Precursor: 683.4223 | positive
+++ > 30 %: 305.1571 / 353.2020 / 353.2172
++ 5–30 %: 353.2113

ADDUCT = [2M+Na]+
FORMULA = C17H26N6O
INSTRUMENT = Bruker timsTOF Pro 2
COLLISION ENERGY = stepped 20/40/60 eV
CCS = 257.1
